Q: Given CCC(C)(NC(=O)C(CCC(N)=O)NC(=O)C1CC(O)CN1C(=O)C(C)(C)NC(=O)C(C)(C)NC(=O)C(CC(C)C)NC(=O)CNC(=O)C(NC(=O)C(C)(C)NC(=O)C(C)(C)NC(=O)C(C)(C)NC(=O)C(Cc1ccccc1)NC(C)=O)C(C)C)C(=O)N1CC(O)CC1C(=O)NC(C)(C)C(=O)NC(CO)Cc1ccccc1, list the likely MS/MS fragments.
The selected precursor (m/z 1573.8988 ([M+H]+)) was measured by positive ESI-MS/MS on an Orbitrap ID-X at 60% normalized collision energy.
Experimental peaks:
# mass,relative abundance
58.065,1.000
275.138,0.508
120.081,0.438
